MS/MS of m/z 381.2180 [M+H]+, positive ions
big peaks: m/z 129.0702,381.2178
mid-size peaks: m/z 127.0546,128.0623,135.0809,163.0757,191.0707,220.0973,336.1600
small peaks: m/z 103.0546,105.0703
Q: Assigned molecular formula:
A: C23H28N2O3
Q: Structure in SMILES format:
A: COc1ccc2c(c1)CC(C(=O)NCC1(N(C)C)Cc3ccccc3C1)CO2
Q: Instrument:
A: Bruker timsTOF Pro 2
Q: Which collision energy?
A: 20/40/60 eV combined
Q: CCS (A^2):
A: 188.1
